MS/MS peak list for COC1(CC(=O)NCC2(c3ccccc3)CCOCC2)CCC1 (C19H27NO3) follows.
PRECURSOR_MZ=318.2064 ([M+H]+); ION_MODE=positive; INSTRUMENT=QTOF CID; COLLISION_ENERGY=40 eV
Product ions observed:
high (over 30%): 91.0549 [C7H7+], 129.0704 [C10H9+], 157.1020 [C12H13+] | mid (5 to 30%): 105.0339 [C7H5O+], 105.0705 [C8H9+], 112.0762 [C6H10NO+], 115.0549 [C9H7+], 128.0627 [C10H8+], 131.0862 [C10H11+], 142.0782 [C11H10+], 143.0858 [C11H11+], 145.1021 [C11H13+], 171.0811 [C12H11O+], 172.0777 [C11H10NO+], 218.1185 [C13H16NO2+] | low (up to 5%): 77.0395 [C6H5+], 85.0652 [C5H9O+], 95.0497 [C6H7O+], 97.0653 [C6H9O+], 117.0708 [C9H9+]
